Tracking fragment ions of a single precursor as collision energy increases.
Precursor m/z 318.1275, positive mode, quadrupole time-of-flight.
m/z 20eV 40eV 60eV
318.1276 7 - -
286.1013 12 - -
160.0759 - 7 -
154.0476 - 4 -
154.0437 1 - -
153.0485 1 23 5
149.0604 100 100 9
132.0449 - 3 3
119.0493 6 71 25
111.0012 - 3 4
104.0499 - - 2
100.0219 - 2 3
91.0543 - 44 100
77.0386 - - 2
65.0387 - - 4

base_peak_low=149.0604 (C9H9O2+); base_peak_high=91.0543 (C7H7+)
{"adduct": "[M+H]+", "fragments": "286.1013 C15H16N3OS+; 153.0485 C7H9N2S+; 149.0604 C9H9O2+; 119.0493 C8H7O+; 91.0543 C7H7+", "formula": "C16H19N3O2S", "smiles": "c1(N2CCN(C(=O)c3ccccc3COC)CC2)nccs1"}
